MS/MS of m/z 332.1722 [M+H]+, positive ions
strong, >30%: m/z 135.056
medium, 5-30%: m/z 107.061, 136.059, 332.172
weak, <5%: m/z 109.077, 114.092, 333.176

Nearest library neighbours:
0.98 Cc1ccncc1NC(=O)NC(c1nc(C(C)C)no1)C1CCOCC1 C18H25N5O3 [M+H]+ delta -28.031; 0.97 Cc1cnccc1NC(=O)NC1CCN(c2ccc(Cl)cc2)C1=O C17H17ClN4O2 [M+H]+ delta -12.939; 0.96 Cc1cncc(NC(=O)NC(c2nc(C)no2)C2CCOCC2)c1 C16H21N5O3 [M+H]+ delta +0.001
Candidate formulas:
C16H21N5O3 (+1.5 ppm), C14H23F2N5S (+2.1 ppm), C10H22N9O2P (+4.6 ppm), C16H26FNO3S (+9.6 ppm); 35 CHNOPSFCl formulas within 10 ppm
Formula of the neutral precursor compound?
C16H21N5O3
Write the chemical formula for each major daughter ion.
135.056 C7H7N2O+; 109.077 C6H9N2+; 107.061 C6H7N2+
Moieties:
urea, pyridine
Putative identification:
1-[(3-methyl-1,2,4-oxadiazol-5-yl)(oxan-4-yl)methyl]-3-(4-methylpyridin-3-yl)urea
Annotated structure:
Cc1noc(C(NC(=O)Nc2cnccc2C)C2CCOCC2)n1
Instrument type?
Bruker timsTOF Pro 2
Which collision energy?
stepped 20/40/60 eV
Collision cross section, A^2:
186.7
